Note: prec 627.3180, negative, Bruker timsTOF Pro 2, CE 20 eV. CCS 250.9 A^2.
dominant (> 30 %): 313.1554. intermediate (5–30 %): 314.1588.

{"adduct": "[2M-H]-", "formula": "C18H22N2O3", "precursor_ion": "C36H43N4O6-"}
